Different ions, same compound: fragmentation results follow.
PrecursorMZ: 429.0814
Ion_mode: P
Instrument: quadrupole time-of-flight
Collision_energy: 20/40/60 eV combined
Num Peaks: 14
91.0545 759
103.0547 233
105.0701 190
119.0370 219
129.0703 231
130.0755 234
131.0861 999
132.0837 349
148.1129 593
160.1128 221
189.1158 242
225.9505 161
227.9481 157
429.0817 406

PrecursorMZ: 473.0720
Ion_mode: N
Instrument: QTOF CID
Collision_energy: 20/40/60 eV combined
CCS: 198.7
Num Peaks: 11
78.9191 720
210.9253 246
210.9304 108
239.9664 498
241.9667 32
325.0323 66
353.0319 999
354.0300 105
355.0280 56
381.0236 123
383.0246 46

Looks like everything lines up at 428.0741 from 429.0814 as [M+H]+; 428.0738 from 473.0720 as [M+HCOO]- neutral.
Q: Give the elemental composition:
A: C21H21BrN2O3
Q: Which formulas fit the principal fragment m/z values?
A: from the [M+HCOO]- precursor, 381.0236 C19H14BrN2O2-; 353.0319 C18H14BrN2O-; 325.0323 C17H14BrN2-; 239.9664 C9H7BrNO2-; 78.9191 Br-
Q: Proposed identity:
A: 2-(2-bromo-4-cyano-6-ethoxyphenoxy)-N-[(1-phenylcyclopropyl)methyl]acetamide
Q: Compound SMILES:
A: CCOc1cc(C#N)cc(Br)c1OCC(=O)NCC1(c2ccccc2)CC1
